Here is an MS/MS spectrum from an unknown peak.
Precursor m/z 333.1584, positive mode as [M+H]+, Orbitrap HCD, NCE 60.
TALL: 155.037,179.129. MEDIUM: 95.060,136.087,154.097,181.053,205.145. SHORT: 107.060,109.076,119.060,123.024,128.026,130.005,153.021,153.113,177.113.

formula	C16H21ClN6
smiles	N(C)(C)c1cc(C)nc(N2CCN(c3ccc(Cl)cn3)CC2)n1
